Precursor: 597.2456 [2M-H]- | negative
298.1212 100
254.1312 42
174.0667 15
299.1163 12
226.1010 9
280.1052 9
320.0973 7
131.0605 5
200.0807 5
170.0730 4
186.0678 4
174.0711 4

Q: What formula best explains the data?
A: C16H17N3O3
Q: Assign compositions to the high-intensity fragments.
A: 298.1212 C16H16N3O3-, 254.1312 C15H16N3O-, 174.0667 C9H8N3O-, 170.0730 C10H8N3-, 131.0605 C8H7N2-
Q: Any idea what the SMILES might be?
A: Cc1cn2cc(C(=O)NC3CC3C3CC3C(=O)O)ccc2n1
Q: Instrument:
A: Bruker timsTOF Pro 2
Q: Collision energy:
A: 40 eV
Q: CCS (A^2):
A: 236.1
